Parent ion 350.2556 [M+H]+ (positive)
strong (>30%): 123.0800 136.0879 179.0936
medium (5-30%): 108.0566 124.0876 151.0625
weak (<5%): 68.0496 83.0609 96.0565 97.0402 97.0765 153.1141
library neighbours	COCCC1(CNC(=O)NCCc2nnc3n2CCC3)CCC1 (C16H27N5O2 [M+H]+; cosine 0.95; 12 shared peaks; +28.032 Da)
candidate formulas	C18H31N5O2 (+1.6 ppm), C17H35NO6 (+5.4 ppm), C16H30F3N5 (+8.6 ppm), C18H36FNO2S (+9.3 ppm), C23H31N3 (-9.9 ppm); 12 CHNOPSFCl formulas within 10 ppm
formula	C18H31N5O2
fragments	179.0936 C8H11N4O+; 153.1141 C7H13N4+; 151.0625 C6H7N4O+; 136.0879 C7H10N3+; 124.0876 C6H10N3+; 123.0800 C8H11O+; 108.0566 C5H6N3+; 97.0765 C5H9N2+
smiles	CCOC1CC(NC(=O)NCCc2nnc3n2CCC3)C1(CC)CC
instrument	Bruker timsTOF Pro 2
collision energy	60 eV
ccs	194.7
